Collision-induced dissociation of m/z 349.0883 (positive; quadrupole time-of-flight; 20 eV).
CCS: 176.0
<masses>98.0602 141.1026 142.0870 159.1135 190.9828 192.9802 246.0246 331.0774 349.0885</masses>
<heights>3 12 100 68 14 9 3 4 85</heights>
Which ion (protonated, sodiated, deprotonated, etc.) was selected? [M+H]+. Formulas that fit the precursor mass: C14H10F6N4 (+0.2 ppm), C15H19Cl2FN2O2 (+0.8 ppm), C13H14F6O4 (+4.0 ppm); 113 CHNOPSFCl formulas within 10 ppm. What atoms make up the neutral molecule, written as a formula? C15H19Cl2FN2O2. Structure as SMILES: CC(NCC(O)CN1CCCC1=O)c1cc(F)c(Cl)cc1Cl.
